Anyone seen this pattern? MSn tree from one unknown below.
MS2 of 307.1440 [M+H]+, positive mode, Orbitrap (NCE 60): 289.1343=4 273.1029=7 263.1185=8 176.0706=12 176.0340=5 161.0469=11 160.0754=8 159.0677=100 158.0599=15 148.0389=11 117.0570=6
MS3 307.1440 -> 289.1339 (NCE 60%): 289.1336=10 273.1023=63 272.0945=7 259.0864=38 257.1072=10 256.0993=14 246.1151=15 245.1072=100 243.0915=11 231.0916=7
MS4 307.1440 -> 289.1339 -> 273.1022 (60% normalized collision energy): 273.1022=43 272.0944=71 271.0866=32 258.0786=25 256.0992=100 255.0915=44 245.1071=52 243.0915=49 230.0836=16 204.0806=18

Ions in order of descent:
C19H19N2O2+ -(H2O)-> C19H17N2O+ -(CH4)-> C18H13N2O+
formula: C19H18N2O2
smiles: CCc1ccccc1NC(=O)c1ccnc2ccc(OC)cc12
